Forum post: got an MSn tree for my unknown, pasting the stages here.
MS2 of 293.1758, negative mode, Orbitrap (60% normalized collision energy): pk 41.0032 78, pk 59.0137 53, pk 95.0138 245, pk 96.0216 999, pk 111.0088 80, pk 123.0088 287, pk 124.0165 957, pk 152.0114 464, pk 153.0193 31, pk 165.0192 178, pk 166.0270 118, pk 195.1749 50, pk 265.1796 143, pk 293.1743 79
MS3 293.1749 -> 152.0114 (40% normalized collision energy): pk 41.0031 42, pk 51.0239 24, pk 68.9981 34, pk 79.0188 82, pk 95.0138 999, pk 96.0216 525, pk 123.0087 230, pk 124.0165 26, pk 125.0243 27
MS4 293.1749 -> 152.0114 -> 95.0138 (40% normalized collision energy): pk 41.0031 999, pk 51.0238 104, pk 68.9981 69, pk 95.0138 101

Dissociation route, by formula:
C17H25O4- -(C10H21)-> C7H4O4- -(C2HO2)-> C5H3O2-
Name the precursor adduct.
[M-H]-
Molecular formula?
C17H26O4
State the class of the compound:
Organooxygen compounds / Carbonyl compounds
NPClassifier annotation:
Polyketides; Aromatic polyketides
Compound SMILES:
CCCCCCCCCCCC1=C(O)C(=O)C=C(O)C1=O
What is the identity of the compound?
Embelin
